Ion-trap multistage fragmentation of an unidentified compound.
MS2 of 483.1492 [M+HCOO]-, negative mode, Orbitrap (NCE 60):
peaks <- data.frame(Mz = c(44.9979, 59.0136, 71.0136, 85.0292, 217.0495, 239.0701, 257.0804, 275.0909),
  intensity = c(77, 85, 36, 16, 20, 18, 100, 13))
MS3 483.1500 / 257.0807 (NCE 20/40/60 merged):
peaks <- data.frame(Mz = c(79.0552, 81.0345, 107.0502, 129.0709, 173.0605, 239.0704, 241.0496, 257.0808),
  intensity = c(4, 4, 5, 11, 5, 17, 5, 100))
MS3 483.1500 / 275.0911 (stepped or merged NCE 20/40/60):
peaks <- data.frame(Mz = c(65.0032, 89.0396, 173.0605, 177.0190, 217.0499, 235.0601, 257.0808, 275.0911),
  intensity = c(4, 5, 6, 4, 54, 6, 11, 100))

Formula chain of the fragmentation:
C22H27O12-, minus C7H14O8 gives C15H13O4-
C22H27O12-, minus C7H12O7 gives C15H15O5-
Molecular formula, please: C21H26O10. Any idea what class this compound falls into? Benzopyrans / 1-benzopyrans. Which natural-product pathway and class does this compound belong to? Polyketides; Chromanes. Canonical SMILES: Cc1cc(=O)c2c(O)c3c(cc2o1)OC(C(C)(C)OC1OC(CO)C(O)C(O)C1O)C3. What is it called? Monnieriside g. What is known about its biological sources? Cnidium monnieri.
